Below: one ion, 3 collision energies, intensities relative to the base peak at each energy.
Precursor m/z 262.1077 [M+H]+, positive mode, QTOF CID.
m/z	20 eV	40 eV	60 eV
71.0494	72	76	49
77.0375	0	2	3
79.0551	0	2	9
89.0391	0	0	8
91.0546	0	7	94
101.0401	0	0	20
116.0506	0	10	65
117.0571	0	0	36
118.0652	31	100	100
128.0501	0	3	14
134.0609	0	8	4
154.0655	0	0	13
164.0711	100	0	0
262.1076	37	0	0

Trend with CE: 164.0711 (C9H10NO2+) dominant early, 118.0652 (C8H8N+) dominant late.
{"fragments": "164.0711 C9H10NO2+; 154.0655 C11H8N+; 128.0501 C9H6N+; 118.0652 C8H8N+; 117.0571 C8H7N+; 116.0506 C8H6N+; 101.0401 C8H5+; 91.0546 C7H7+", "formula": "C14H15NO4", "smiles": "O=C(O)C1CN(C(=O)C2CCCO2)c2ccccc21"}
